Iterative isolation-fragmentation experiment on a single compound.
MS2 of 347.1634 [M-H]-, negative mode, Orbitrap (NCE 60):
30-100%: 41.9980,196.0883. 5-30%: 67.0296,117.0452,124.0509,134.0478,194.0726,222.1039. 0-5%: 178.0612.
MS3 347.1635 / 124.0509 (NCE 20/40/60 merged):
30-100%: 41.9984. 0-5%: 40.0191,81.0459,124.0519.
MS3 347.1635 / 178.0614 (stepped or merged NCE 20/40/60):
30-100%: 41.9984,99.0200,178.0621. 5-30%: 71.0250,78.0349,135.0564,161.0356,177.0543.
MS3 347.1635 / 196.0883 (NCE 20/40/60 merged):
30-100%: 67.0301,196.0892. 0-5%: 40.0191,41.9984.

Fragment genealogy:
C16H20FN6O2-, minus C11H14FN3O gives C5H6N3O-
{"formula": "C16H21FN6O2", "name": "5-fluoro-2-[4-(1-methyl-1H-imidazole-4-carbonyl)piperazin-1-yl]-6-(propan-2-yl)-3,4-dihydropyrimidin-4-one", "smiles": "CC(C)c1nc(N2CCN(C(=O)c3cn(C)cn3)CC2)[nH]c(=O)c1F"}
